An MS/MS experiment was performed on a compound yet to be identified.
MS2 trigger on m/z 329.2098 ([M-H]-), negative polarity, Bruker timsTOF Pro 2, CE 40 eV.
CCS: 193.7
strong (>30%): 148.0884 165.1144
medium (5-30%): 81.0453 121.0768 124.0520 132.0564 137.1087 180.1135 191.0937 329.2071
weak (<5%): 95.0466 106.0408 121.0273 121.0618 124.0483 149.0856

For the [M-H]- case the neutral comes to 329.2098 + 1.0073 = 330.2171 Da.
Accurate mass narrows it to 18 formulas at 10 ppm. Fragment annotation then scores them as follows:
C17H26N6O +0.8 ppm, 97%
C14H27FN6O2 -2.7 ppm, 82%
C16H30N2O5 +4.9 ppm, 90%
C17H31FN2OS +9.0 ppm, 84%
Selected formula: C17H26N6O (error +0.8 ppm, RDBE 8).
Fragment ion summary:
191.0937 C9H11N4O-, loss of C8H14N2
180.1135 C9H14N3O-, loss of C8H11N3
165.1144 C8H13N4-, loss of C9H12N2O
148.0884 C8H10N3-, loss of C9H15N3O
137.1087 C8H13N2-, loss of C9H12N4O
132.0564 C7H6N3-, loss of C10H19N3O
81.0453 C4H5N2-, loss of C13H20N4O
Structural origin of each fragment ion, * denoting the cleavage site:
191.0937 *C(=O)N1CCCCC1c1n[nH]c(C)n1
180.1135 *N(*)C(=O)c1cnn(C(C)(C)C)c1C
165.1144 *N1CCCCC1c1n[nH]c(C)n1
148.0884 *CCCCC(*)c1n[nH]c(C)n1
The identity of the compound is Cc1nc(C2CCCCN2C(=O)c2cnn(C(C)(C)C)c2C)n[nH]1, formula C17H26N6O.
